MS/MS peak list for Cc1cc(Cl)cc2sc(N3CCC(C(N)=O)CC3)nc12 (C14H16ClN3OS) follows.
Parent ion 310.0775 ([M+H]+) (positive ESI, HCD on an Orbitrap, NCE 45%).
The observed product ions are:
211.0090 100
237.0248 15
264.0481 3
265.0560 73
275.0406 3
293.0510 30
310.0772 5
